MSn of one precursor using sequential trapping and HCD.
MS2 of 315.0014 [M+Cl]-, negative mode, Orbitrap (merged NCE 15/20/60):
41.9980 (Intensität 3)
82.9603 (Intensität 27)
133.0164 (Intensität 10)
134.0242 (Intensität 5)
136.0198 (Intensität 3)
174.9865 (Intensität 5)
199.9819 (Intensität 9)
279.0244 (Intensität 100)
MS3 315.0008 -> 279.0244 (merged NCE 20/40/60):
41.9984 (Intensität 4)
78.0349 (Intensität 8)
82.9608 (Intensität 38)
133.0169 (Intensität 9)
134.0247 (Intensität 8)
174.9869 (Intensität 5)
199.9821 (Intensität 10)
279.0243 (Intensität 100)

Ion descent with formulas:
C12H9ClFN2O3S- -(ClH)-> C12H8FN2O3S-
Deduce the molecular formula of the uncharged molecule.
C12H9FN2O3S
Proposed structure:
O=C(Nc1ccc(S(=O)(=O)F)cc1)c1ccncc1
